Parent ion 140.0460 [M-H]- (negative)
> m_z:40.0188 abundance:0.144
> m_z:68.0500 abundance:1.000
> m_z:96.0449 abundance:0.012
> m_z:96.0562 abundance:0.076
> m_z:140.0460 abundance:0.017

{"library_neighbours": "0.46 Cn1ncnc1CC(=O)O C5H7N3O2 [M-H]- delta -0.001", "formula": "C5H7N3O2", "fragments": "96.0562 C4H6N3-", "rdbe": "4", "groups": "carboxylic acid", "smiles": "n1ncc(C(=O)O)n1CC", "name": "1-ETHYL-1H-1,2,3-TRIAZOLE-5-CARBOXYLIC ACID", "instrument": "Orbitrap ID-X", "collision_energy": "NCE 20"}
